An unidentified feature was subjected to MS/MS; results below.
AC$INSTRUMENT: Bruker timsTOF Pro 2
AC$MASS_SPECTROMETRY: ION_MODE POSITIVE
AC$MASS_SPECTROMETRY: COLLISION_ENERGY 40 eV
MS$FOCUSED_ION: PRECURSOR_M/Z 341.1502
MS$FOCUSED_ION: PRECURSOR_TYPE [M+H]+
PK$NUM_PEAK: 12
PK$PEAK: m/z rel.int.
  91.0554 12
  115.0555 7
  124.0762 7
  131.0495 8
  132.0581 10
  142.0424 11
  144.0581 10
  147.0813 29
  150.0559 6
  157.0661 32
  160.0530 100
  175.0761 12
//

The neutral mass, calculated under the [M+H]+ assumption, is 341.1502 - 1.0073 = 340.1429 Da.
Neutral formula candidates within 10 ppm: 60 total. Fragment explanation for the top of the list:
C12H20N8O2S -0.2 ppm, 100%
C16H21FN2O5 -1.5 ppm, 100%
C19H20N2O4 +1.8 ppm, 100%
C14H21ClN6O2 +4.3 ppm, 100%
C13H21N6O3P +4.8 ppm, 100%
Candidate C19H20N2O4 preferred (+1.8 ppm, RDBE 11); candidates such as C12H20N8O2S achieve the same coverage only with more heteroatom kinds.
Explaining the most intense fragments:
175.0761 C11H11O2+, loss of C8H10N2O2
160.0530 C10H8O2+, loss of C9H13N2O2
157.0661 C11H9O+, loss of C8H12N2O3
147.0813 C10H11O+, loss of C9H10N2O3
142.0424 C10H6O+, loss of C9H15N2O3
132.0581 C9H8O+, loss of C10H13N2O3
91.0554 C7H7+, loss of C12H14N2O4; benzyl/tropylium
Fragment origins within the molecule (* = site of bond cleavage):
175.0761 *C(=O)C1CC1c1ccc(OC)cc1
160.0530 *Oc1ccc(C2CC2C(*)=O)cc1
147.0813 *C1CC1c1ccc(OC)cc1
142.0424 *C(=O)C1CC1c1ccc(*)cc1
These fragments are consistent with 4-methoxy-3-[2-(4-methoxyphenyl)cyclopropaneamido]benzamide, C19H20N2O4 (COc1ccc(C2CC2C(=O)Nc2cc(C(N)=O)ccc2OC)cc1).
